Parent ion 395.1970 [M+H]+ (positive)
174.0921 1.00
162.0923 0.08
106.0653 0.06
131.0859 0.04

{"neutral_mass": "394.1893", "formula": "C23H26N2O4", "fragments": "174.0921 C11H12NO+, 162.0923 C10H12NO+, 106.0653 C7H8N+", "smiles": "C1c2cccc(OCC(=O)NCc3ccc(N4CCCC4=O)cc3)c2OC1(C)C", "instrument": "Bruker timsTOF Pro 2", "collision_energy": "40 eV", "ccs": "206.6"}
